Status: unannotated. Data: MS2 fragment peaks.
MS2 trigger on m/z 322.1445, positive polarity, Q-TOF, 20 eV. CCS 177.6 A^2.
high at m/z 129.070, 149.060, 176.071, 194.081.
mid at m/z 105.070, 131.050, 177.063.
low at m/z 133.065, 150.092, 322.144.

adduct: [M+H]+
neutral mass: 321.1365
formula: C20H19NO3
rdbe: 12
smiles: C12CCC(c3ccccc31)N2C(=O)CCc1ccc(C(=O)O)cc1
